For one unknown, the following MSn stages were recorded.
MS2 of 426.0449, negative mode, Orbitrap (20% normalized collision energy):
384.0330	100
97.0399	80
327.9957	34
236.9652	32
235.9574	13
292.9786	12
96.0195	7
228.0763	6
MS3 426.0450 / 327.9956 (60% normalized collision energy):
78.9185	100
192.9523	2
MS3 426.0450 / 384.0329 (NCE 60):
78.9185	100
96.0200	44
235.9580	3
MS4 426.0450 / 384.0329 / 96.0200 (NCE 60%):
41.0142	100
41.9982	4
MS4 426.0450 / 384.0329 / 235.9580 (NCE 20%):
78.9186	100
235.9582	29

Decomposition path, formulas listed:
C20H17BrN3O3-, minus C4H6N2O gives C16H11BrNO2-
C20H17BrN3O3-, minus C2H2O gives C18H15BrN3O2-, minus C9H10NO gives C9H5BrN2O-
Question: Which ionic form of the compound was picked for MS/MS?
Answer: [M-H]-
Question: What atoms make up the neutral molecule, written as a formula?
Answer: C20H18BrN3O3
Question: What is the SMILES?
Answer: Cc1cc(NC(=O)C(Cc2ccccc2)NC(=O)c2cccc(Br)c2)no1
